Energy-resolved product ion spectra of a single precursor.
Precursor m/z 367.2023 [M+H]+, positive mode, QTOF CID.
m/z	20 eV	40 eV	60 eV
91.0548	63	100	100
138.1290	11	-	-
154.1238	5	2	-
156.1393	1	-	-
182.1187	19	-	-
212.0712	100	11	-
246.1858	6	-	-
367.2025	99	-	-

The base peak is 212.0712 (C13H10NO2+) when the collision energy is low and 91.0548 (C7H7+) when it is high.
- Give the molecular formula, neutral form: C22H26N2O3
- What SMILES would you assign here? O=C(c1ccc(OCc2ccccc2)nc1)N1CCC(C2CCCO2)CC1
- Which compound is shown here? 2-(benzyloxy)-5-[4-(oxolan-2-yl)piperidine-1-carbonyl]pyridine
